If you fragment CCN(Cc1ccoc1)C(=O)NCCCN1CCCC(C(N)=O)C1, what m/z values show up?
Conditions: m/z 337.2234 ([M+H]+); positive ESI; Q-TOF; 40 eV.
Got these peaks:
81.034|100[C5H5O+] 110.060|14[C6H8NO+] 127.087|16[C6H11N2O+] 129.103|13[C6H13N2O+] 141.102|6[C7H13N2O+] 152.071|10[C8H10NO2+] 152.108|6[C9H14NO+] 167.119|58[C9H15N2O+] 181.097|10[C9H13N2O2+] 195.114|71[C10H15N2O2+] 209.129|92[C11H17N2O2+] 212.140|73[C10H18N3O2+]
